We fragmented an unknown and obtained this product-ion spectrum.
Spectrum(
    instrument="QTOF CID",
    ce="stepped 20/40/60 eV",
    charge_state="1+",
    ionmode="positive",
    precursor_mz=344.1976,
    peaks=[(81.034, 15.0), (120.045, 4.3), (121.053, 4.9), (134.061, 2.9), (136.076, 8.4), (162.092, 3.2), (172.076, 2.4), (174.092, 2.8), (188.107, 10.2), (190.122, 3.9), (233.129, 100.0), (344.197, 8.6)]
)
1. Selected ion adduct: [M+H]+
2. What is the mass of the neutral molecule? 343.1896
3. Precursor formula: C19H26N3O3+
4. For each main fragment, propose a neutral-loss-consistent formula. 233.129 C13H17N2O2+, 188.107 C12H14NO+, 136.076 C8H10NO+, 121.053 C7H7NO+, 81.034 C5H5O+
5. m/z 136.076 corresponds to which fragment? C8H10NO+
6. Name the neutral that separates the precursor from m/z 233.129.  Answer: C6H9NO
7. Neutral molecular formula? C19H25N3O3
8. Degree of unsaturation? 9
9. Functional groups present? methoxy; aniline nitrogen; urea; benzene ring; pyrrolidine; furan
10. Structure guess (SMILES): c1ccc(N2CCC(CNC(=O)N(C)Cc3ccco3)C2)c(OC)c1
